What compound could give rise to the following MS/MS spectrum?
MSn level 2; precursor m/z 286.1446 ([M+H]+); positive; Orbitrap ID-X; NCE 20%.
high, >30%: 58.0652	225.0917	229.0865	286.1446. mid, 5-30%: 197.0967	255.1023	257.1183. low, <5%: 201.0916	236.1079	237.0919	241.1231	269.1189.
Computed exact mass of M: 285.1365
PRECURSOR_FORMULA: C17H20NO3+
List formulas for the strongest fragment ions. 257.1183 C16H17O3+, 229.0865 C14H13O3+, 225.0917 C15H13O2+, 197.0967 C14H13O+, 58.0652 C3H8N+
Identify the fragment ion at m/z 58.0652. C3H8N+
What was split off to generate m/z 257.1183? CH3N
Empirical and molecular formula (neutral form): C17H19NO3
What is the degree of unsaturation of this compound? 9
Chemotaxonomic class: Alkaloids and derivatives > Amaryllidaceae alkaloids > Galanthamine-type amaryllidaceae alkaloids
Biosynthesis-based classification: Alkaloids > Tyrosine alkaloids > Amarylidaceae alkaloids
Which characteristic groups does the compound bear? ketone, methoxy, tertiary amine, benzene ring
Common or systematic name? Galanthaminone
SMILES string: COc1ccc2c3c1OC1CC(=O)C=CC31CCN(C)C2
Taxa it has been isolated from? Ungernia victoris, Leucojum aestivum and others
